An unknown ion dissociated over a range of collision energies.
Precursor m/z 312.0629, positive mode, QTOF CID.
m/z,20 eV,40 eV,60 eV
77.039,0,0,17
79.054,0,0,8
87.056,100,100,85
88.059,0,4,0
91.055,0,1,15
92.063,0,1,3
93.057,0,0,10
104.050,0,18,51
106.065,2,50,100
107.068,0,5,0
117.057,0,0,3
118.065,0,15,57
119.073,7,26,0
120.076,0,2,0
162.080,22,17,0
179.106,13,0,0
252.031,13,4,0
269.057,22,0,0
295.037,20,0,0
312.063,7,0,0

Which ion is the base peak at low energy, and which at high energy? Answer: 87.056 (C3H7N2O+) and 106.065 (C7H8N+), respectively.
adduct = [M+H]+
formula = C10H12F3N3O3S
smiles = NC(=O)NCCNc1ccccc1S(=O)(=O)C(F)(F)F
